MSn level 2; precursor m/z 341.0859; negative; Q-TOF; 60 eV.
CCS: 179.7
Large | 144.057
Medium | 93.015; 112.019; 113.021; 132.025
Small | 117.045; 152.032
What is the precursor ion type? [M-H]-
Molecular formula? C17H12F2N4O2
Write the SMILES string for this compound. O=C(CNC(=O)c1cc(F)cc(F)c1)Nc1ccc2nccnc2c1
